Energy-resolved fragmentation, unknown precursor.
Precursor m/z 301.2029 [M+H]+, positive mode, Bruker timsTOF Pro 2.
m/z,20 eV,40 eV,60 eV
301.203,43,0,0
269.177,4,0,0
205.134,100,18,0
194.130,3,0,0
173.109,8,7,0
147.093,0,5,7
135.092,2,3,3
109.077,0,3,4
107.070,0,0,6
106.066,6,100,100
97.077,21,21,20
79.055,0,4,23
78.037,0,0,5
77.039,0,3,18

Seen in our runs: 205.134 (C12H17N2O+) tops the low-energy scan, 106.066 (C7H8N+) tops the high-energy scan.
Which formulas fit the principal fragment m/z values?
205.134 C12H17N2O+, 106.066 C7H8N+, 97.077 C5H9N2+, 77.039 C6H5+
Candidate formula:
C17H24N4O
Annotated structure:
COC1CC(c2nc(C)c(C)[nH]2)N(Cc2cccnc2C)C1
Exam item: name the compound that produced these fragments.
3-{[(2S,4R)-2-(4,5-dimethyl-1H-imidazol-2-yl)-4-methoxypyrrolidin-1-yl]methyl}-2-methylpyridine
